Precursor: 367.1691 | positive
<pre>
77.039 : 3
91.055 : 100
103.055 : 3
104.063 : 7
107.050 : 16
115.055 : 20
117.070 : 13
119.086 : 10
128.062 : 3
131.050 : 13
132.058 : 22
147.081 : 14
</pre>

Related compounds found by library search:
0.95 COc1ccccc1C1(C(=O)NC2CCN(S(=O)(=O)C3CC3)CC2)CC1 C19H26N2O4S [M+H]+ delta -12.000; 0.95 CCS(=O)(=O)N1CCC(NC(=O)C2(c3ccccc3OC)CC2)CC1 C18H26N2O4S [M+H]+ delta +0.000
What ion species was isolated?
[M+NH4]+
Assigned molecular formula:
C19H16FN5O
Main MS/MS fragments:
131.050 C9H7O+; 107.050 C7H7O+; 91.055 C7H7+; 77.039 C6H5+
Annotation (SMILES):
CN(Cc1ccccc1F)C(=O)c1ccc(-n2ncc(C#N)c2N)cc1
What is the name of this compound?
4-(5-amino-4-cyano-1H-pyrazol-1-yl)-N-[(2-fluorophenyl)methyl]-N-methylbenzamide
MS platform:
Bruker timsTOF Pro 2
Which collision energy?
60 eV
Collision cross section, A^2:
181.6
